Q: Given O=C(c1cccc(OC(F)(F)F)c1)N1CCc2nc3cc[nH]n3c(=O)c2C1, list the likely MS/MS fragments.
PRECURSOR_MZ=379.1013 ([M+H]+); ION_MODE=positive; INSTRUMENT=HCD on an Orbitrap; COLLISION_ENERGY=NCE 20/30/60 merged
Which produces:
174.0660:999 379.1008:458 146.0709:231 189.0155:214 80.0490:94 162.0659:93 118.0647:54 119.0599:54 147.0548:50 165.0655:37 206.0422:33 91.0538:33 123.0348:32 120.0552:28 81.0568:27 132.0551:23
